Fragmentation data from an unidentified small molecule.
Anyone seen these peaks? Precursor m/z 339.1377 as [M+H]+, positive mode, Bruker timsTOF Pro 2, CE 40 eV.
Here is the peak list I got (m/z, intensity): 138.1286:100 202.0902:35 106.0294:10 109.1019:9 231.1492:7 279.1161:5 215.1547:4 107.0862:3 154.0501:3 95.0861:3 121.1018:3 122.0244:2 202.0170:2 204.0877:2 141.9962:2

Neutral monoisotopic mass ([M+H]+): 339.1377 - 1.0073 = 338.1304 Da
Of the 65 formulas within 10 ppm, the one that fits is C16H22N2O4S (+1.2 ppm, RDBE 7).
Taking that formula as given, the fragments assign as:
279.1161 C14H19N2O2S+, loss of C2H4O2
202.0902 C9H16NO2S+, loss of C7H7NO2
138.1286 C9H16N+, loss of C7H7NO4S
109.1019 C8H13+, loss of C8H10N2O4S
107.0862 C8H11+, loss of C8H12N2O4S
106.0294 C6H4NO+, loss of C10H19NO3S
Give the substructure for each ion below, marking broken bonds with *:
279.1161 *c1ccc(S(=O)(=O)N2CCC3(CCCCC3)C2)cn1
202.0902 *S(=O)(=O)N1CCC2(CCCCC2)C1
138.1286 *N1CCC2(CCCCC2)C1
106.0294 *C(=O)c1ccc(*)cn1
Structure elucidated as COC(=O)c1ccc(S(=O)(=O)N2CCC3(CCCCC3)C2)cn1; its formula is C16H22N2O4S.
